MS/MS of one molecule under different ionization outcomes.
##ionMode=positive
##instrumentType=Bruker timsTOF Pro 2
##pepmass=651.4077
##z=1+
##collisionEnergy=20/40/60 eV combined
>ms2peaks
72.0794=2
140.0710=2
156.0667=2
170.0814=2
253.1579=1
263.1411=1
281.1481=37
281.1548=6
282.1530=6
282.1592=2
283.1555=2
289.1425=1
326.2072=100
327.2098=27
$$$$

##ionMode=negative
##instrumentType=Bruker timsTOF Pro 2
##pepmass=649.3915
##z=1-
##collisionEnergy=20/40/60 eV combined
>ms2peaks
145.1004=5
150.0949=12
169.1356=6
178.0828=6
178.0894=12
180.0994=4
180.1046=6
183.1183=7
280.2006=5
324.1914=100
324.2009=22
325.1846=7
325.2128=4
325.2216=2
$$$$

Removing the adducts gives 325.2002 from 651.4077 as [2M+H]+, 325.1994 from 649.3915 as [2M-H]-.
State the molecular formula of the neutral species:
C16H27N3O4
Annotate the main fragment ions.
from the [2M+H]+ precursor, 326.2072 C16H28N3O4+; 281.1481 C14H21N2O4+
Which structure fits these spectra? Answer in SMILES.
CN(C)CCN(CC(=O)O)C(=O)C1CC(=O)N(C2CCCC2)C1
